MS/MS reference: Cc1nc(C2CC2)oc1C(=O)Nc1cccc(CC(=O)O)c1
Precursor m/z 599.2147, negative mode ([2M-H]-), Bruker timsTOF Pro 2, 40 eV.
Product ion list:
299.1034	6	C16H15N2O4-
255.1145	100	C15H15N2O2-
132.0460	8	C8H6NO-
122.0614	22	C7H8NO-
Collision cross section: 234.7
